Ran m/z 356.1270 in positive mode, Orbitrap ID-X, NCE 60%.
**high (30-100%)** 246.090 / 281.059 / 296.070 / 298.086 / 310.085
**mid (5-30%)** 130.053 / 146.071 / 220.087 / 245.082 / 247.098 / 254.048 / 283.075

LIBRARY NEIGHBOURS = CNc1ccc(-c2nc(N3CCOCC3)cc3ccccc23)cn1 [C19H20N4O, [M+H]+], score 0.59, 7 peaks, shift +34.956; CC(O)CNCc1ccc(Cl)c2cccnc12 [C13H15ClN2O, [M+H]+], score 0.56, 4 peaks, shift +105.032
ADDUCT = [M+H]+
CANDIDATE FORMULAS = C14H23ClFNO6 (-0.2 ppm), C13H23FNO7P (+0.3 ppm), C18H18ClN5O (-0.7 ppm), C10H20Cl2FN9 (-1.6 ppm); 39 CHNOPSFCl formulas within 5 ppm
FORMULA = C18H18ClN5O
PRECURSOR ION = C18H19ClN5O+
FRAGMENTS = 310.085 C16H13ClN5+, 296.070 C15H11ClN5+, 281.059 C15H10ClN4+
CLASS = Aniline and substituted anilines
GROUPS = alcohol, aniline nitrogen, benzene ring, pyridine, pyrimidine, aryl chloride
SMILES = OCCCNc1cc(-c2ccnc(Nc3cccc(Cl)c3)n2)ccn1
